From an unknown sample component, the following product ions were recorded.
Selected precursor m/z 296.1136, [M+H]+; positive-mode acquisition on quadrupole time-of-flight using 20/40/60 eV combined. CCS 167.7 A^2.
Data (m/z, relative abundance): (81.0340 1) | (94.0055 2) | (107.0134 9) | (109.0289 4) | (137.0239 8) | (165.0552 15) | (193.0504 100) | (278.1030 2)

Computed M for [M+H]+: 296.1136 - 1.0073 = 295.1063
28 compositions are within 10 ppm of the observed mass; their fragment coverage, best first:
C15H13N5O2 -2.0 ppm, 100%
C14H17NO6 +2.5 ppm, 100%
C13H18N3O3P -7.6 ppm, 98%
Fragment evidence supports C14H17NO6 and C15H13N5O2 equally; accepted formula C14H17NO6 at +2.5 ppm with RDBE 7.
How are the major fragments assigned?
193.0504 C10H9O4+, loss of C4H9NO2
165.0552 C9H9O3+, loss of C5H9NO3
137.0239 C7H5O3+, loss of C7H13NO3
109.0289 C6H5O2+, loss of C8H13NO4
107.0134 C6H3O2+, loss of C8H15NO4
The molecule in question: 3-[(8-methoxy-2,3-dihydro-1,4-benzodioxin-6-yl)formamido]-2-methylpropanoic acid (C14H17NO6), SMILES O=C(NCC(C)C(=O)O)c1cc(OC)c2c(c1)OCCO2.
